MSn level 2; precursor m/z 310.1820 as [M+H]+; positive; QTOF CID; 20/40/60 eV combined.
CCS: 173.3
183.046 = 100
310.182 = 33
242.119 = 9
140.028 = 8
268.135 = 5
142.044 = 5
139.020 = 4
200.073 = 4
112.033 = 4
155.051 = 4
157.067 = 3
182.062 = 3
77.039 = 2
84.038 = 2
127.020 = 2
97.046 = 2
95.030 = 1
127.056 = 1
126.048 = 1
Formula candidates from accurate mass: C10H24FN7OS (+0.1 ppm), C14H25F2NO4 (-1.4 ppm), C17H24FNO3 (+2.3 ppm), C15H21F2N5 (-5.8 ppm), C10H21F2N7O2 (+7.3 ppm); 19 CHNOPSFCl formulas within 10 ppm. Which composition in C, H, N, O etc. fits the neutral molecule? C17H24FNO3. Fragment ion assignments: 268.135 C14H19FNO3+; 242.119 C12H17FNO3+; 183.046 C9H8FO3+; 142.044 C7H7FO2+; 140.028 C7H5FO2+. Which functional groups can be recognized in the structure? amide; methoxy; benzene ring; aryl fluoride. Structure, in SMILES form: COc1cc(F)c(C(=O)N(CC2CC2C)C(C)C)cc1OC.
